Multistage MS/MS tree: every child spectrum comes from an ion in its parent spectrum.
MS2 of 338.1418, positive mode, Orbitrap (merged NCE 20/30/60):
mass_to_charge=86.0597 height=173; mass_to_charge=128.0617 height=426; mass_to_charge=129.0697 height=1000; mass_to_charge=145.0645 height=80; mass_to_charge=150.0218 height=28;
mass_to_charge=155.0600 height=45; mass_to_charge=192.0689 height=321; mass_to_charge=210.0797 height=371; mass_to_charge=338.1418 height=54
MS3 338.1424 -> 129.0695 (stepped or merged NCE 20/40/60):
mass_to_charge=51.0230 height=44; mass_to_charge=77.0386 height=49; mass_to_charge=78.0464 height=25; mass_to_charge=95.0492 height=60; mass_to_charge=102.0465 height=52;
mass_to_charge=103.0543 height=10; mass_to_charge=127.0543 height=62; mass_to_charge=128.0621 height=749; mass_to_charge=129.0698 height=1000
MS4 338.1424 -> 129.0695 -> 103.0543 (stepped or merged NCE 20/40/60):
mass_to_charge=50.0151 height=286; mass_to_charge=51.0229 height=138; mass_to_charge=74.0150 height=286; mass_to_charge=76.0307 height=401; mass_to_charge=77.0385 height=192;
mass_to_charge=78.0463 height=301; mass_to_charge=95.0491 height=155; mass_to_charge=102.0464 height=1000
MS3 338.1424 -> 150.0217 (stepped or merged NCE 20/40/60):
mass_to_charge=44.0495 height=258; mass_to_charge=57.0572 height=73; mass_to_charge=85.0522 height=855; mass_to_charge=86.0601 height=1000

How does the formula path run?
C17H24NO4S+ -(C7H15NO4S)-> C10H9+ -(C2H2)-> C8H7+
C17H24NO4S+ -(C13H16O)-> C4H8NO3S+
adduct: [M+H]+
formula: C17H23NO4S
smiles: CC(C)S(=O)(=O)CC(=O)N1CCOC2(CCc3ccccc32)C1
